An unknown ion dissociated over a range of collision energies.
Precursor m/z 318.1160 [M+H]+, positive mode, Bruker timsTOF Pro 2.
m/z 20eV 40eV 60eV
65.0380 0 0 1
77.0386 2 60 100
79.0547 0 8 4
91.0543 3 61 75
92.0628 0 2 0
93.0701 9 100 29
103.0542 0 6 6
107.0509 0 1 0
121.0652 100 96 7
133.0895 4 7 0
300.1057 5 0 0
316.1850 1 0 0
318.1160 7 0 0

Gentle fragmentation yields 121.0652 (C8H9O+) as the main ion, while stronger fragmentation makes 77.0386 (C6H5+) the main ion.
Fragmentation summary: 121.0652 C8H9O+; 93.0701 C7H9+; 91.0543 C7H7+; 77.0386 C6H5+
What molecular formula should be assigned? C17H19NO3S
Molecular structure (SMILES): CN(Cc1ccc(CO)cc1)C1CS(=O)(=O)c2ccccc21
